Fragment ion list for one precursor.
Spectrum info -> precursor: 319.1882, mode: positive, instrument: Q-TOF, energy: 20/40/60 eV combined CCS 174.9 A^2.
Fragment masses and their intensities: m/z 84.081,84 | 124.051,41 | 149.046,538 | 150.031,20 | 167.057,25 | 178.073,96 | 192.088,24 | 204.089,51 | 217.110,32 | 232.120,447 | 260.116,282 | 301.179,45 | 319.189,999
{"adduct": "[M+H]+", "neutral_mass": "318.1804", "fragments": "260.116 C12H14N5O2+, 232.120 C11H14N5O+, 178.073 C7H8N5O+, 149.046 C6H5N4O+, 84.081 C5H10N+", "formula": "C15H22N6O2", "smiles": "CCCNC(=O)C1CCCN(c2nc3c(cnn3C)c(=O)[nH]2)C1", "name": "1-{1-methyl-4-oxo-1H,4H,5H-pyrazolo[3,4-d]pyrimidin-6-yl}-N-propylpiperidine-3-carboxamide"}
